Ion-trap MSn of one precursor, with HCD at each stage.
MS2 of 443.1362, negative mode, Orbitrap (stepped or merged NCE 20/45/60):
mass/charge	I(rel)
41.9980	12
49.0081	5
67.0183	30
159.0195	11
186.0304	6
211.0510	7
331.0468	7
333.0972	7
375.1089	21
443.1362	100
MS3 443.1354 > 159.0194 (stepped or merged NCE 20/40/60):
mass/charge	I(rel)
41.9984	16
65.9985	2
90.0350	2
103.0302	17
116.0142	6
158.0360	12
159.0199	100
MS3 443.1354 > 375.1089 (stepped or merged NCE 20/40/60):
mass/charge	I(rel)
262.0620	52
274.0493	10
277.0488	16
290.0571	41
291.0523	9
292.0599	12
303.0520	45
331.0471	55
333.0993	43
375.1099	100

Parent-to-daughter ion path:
C24H19N4O5- -(C16H16N2O3)-> C8H3N2O2-
C24H19N4O5- -(C4H4O)-> C20H15N4O4-
The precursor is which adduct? [M-H]-. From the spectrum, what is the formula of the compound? C24H20N4O5. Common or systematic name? N-{3-[3-(3-OXO-4-PROPYL-3,4-DIHYDRO-2H-1,4-BENZOXAZIN-6-YL)-1,2,4-OXADIAZOL-5-YL]PHENYL}FURAN-2-CARBOXAMIDE. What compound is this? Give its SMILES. CCCN1C(=O)COc2ccc(-c3noc(-c4cccc(NC(=O)c5ccco5)c4)n3)cc21.
